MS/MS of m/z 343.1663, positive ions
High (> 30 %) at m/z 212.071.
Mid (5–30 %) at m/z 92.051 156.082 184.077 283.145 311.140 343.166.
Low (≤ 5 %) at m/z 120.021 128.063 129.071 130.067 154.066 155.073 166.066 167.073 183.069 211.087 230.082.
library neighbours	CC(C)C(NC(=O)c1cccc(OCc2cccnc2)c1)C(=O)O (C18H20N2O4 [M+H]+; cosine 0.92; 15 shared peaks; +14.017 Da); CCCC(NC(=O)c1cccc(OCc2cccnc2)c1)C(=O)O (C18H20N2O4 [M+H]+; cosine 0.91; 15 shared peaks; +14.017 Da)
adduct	[M+H]+
formula	C19H22N2O4
precursor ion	C19H23N2O4+
smiles	CCC(C)(NC(=O)c1cccc(OCc2cccnc2)c1)C(=O)OC
instrument	Bruker timsTOF Pro 2
collision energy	stepped 20/40/60 eV
ccs	176.2
